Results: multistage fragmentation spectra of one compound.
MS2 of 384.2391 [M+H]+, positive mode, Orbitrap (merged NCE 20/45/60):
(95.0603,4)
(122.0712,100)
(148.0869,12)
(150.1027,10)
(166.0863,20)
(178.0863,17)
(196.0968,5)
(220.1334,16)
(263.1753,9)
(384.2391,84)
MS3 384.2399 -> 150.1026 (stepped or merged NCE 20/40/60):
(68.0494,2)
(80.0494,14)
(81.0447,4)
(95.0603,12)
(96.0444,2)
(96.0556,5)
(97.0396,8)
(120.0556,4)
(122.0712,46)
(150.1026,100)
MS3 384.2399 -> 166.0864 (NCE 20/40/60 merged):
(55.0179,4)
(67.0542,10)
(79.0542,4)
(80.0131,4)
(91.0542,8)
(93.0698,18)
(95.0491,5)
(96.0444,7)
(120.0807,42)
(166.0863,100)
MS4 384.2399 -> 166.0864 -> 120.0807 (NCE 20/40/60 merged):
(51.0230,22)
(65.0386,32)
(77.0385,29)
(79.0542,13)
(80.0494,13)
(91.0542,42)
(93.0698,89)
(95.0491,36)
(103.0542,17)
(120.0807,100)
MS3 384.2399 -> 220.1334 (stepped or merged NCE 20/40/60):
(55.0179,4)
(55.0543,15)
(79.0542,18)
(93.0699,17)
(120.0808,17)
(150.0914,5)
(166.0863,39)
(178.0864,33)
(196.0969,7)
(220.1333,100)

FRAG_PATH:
C21H30N5O2+ -(C13H18N2O2)-> C8H12N3+
C21H30N5O2+ -(C12H18N4)-> C9H12NO2+ -(CH2O2)-> C8H10N+
C21H30N5O2+ -(C8H12N4)-> C13H18NO2+
{"formula": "C21H29N5O2", "smiles": "O=C1C2C3CCC(C3)C2C(=O)N1CCCCN1CCN(c2ncccn2)CC1", "name": "Tandospirone"}
